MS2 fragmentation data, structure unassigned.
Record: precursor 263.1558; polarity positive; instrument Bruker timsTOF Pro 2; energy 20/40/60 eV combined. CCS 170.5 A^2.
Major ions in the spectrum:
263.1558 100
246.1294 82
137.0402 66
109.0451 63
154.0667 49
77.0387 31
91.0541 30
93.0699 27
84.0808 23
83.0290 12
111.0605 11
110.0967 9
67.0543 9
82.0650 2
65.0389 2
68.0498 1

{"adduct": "[M+H]+", "formula": "C15H19FN2O", "smiles": "c1cc(C)c(C(=O)NC2CC3CCC(C2)N3)cc1F"}
